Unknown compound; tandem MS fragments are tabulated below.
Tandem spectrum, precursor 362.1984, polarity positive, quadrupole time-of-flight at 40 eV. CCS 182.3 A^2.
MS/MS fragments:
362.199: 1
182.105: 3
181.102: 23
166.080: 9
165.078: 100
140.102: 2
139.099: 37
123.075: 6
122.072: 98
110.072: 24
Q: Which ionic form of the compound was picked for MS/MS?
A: [M+H]+
Q: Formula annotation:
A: C21H23N5O
Q: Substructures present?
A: urea; benzene ring
Q: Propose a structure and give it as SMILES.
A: c1ccc(C)cc1-c1cccc(CNC(=O)NCc2nnc3n2CCC3)c1
